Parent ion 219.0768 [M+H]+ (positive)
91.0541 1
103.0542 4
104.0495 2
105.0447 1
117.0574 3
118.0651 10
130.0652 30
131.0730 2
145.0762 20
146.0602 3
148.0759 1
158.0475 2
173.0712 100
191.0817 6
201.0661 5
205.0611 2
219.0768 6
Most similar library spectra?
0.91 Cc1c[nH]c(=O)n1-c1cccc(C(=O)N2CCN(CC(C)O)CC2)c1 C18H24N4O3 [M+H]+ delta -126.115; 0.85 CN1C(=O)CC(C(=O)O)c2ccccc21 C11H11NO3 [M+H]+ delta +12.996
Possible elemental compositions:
C11H10N2O3 (+1.7 ppm), C6H13F3N2OS (-2.5 ppm), C9H12F2N2S (+2.7 ppm), C8H11FN2O4 (-3.5 ppm); 5 CHNOPSFCl formulas within 5 ppm
What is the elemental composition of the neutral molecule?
C11H10N2O3
Which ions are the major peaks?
201.0661 C11H9N2O2+; 191.0817 C10H11N2O2+; 173.0712 C10H9N2O+; 145.0762 C9H9N2+
Give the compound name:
3-(5-methyl-2-oxo-2,3-dihydro-1H-imidazol-1-yl)benzoic acid
What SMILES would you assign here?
Cc1c[nH]c(=O)n1-c1cccc(C(=O)O)c1
Which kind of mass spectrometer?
Orbitrap ID-X
Collision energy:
45% (normalized)
